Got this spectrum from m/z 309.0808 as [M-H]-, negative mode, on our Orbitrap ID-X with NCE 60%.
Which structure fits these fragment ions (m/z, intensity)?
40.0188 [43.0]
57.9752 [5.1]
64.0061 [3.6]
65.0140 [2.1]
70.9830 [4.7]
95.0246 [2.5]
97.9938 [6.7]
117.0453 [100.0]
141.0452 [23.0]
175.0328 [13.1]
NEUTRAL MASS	310.0888
FORMULA	C16H14N4OS
RDBE	12
GROUPS	amide; aniline nitrogen; benzene ring; pyridine; thiazole
SMILES	O=C(NCc1ccncc1)c1csc(Nc2ccccc2)n1
